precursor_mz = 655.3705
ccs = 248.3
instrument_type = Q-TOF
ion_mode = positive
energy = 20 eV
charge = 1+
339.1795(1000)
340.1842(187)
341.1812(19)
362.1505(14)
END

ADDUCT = [2M+Na]+
NEUTRAL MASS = 316.1899
FORMULA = C17H24N4O2
